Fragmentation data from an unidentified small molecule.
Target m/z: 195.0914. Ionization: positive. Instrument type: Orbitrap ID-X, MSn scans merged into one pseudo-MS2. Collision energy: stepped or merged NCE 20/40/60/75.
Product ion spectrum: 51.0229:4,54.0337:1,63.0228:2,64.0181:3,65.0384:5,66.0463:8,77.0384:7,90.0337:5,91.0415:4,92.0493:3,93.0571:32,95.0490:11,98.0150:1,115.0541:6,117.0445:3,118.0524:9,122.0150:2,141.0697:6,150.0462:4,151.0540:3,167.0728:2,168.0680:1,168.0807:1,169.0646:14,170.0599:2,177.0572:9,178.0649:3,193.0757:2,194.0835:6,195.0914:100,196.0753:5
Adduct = [M+H]+
Formula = C13H10N2
Name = aminacrine
Smiles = Nc1c2ccccc2nc2ccccc12
